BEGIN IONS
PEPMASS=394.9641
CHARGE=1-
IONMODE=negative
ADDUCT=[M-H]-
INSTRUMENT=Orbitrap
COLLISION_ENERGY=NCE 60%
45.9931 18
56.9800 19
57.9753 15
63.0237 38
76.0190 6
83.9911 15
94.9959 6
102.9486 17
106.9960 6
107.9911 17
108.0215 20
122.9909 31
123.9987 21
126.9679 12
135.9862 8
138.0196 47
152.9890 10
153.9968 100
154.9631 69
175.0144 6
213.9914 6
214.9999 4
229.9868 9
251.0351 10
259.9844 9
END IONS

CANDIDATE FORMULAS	C10H4F3N4O8P (-1.3 ppm), C14H8N2O8S2 (-2.1 ppm), C11H10Cl2N4O6S (+4.0 ppm); 100 CHNOPSFCl formulas within 5 ppm
FORMULA	C14H8N2O8S2
FRAGMENTS	154.9631 C6H3OS2-; 153.9968 C6H4NO2S-; 138.0196 C6H4NO3-; 123.9987 C6H4OS-; 122.9909 C6H3OS-
SMILES	c1cc(SSc2ccc([N+](=O)[O-])c(C(=O)O)c2)cc(C(=O)O)c1[N+](=O)[O-]
